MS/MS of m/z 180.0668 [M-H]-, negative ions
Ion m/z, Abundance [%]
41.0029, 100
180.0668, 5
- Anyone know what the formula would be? C9H11NO3
- Unsaturation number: 5
- Structure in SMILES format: O=C(O)c1cc(C2CCCC2)no1
- Instrument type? Orbitrap ID-X
- CE: stepped or merged NCE 15/20/60
